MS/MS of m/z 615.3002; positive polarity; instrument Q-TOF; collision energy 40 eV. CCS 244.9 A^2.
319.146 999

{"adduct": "[2M+Na]+", "formula": "C15H24N2O2S"}
